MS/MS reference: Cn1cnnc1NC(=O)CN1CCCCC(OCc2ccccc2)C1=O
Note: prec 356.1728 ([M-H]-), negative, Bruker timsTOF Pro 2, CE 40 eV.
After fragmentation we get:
97.051 100 [C3H5N4-] / 236.115 39 [C10H14N5O2-] / 220.121 30 [C10H14N5O-] / 192.126 26 [C9H14N5-] /
356.172 22 [C18H22N5O3-] / 138.055 20 [C7H8NO2-] / 300.136 16 / 83.035 8 [C2H3N4-] /
83.024 6 [C3H3N2O-] / 91.055 6 [C7H7-] / 152.057 5 [C5H6N5O-] / 109.015 4 [C3HN4O-] /
180.089 4 [C7H10N5O-] / 264.112 4 / 264.106 3 / 218.105 3 [C10H12N5O-]
